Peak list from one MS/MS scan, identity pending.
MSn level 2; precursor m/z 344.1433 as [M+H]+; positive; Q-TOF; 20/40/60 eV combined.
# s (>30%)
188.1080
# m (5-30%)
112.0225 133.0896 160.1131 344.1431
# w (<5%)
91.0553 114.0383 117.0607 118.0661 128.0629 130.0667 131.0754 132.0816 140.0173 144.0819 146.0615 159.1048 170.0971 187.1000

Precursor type [M+H]+; M(neutral) = 344.1433 - 1.0073 = 343.1360 Da.
Candidates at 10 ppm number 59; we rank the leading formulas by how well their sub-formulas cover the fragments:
C15H22FN3O3S -1.7 ppm, 100%
C11H18FN9OS +6.2 ppm, 100%
C18H21N3O2S +1.7 ppm, 99%
C16H26NO3PS -3.1 ppm, 99%
C13H22ClN7S +4.2 ppm, 99%
C18H21N3O2S and C15H22FN3O3S explain the fragments about equally well. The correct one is C18H21N3O2S (+1.7 ppm, RDBE 10).
With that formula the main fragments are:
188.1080 C12H14NO+, loss of C6H8N2OS
160.1131 C11H14N+, loss of C7H8N2O2S
133.0896 C9H11N+, loss of C9H11N2O2S
132.0816 C9H10N+, loss of C9H12N2O2S
112.0225 C5H6NS+, loss of C13H16N2O2
Substructure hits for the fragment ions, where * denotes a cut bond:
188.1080 *Cc1cccc(N2CCCCC2=O)c1
112.0225 *c1cnc(CC)s1
Identified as 2-ethyl-N-{[3-(2-oxopiperidin-1-yl)phenyl]methyl}-1,3-thiazole-5-carboxamide (C18H21N3O2S); SMILES: CCc1ncc(C(=O)NCc2cccc(N3CCCCC3=O)c2)s1
